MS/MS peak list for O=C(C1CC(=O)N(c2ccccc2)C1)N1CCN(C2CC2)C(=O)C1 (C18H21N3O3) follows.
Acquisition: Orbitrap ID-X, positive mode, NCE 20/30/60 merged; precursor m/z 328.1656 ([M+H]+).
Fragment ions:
MINOR | 58.0649 [C3H8N+] 84.0804 [C5H10N+] 138.0911 [C8H12NO+] 139.0862 [C7H11N2O+] 167.1177 [C9H15N2O+]
MODERATE | 79.0539 [C6H7+] 95.0488 [C6H7O+] 113.1070 [C6H13N2+] 195.1126 [C10H15N2O2+] 328.1659 [C18H22N3O3+]
MAJOR | 106.0648 [C7H8N+] 223.1079 [C11H15N2O3+]
